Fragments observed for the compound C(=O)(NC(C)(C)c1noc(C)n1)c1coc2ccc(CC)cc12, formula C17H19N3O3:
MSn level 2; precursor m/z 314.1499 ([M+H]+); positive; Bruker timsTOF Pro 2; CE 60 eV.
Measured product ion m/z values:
ABUNDANT:
91.0548,102.0470,115.0549,130.0419,173.0605
LESS ABUNDANT:
117.0703,158.0370
CCS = 174.6
